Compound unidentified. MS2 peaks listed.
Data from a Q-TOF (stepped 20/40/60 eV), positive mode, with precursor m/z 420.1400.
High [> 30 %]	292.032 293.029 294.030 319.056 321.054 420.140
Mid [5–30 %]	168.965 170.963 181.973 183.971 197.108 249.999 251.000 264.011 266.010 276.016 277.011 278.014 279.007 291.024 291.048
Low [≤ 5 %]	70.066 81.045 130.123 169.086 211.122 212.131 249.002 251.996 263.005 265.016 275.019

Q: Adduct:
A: [M+H]+
Q: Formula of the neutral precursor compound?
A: C19H26BrN5O
Q: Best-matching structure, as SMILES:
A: CCN(CC)C(=O)C(C)N1CCn2c(Cc3cccc(Br)c3)nnc2C1
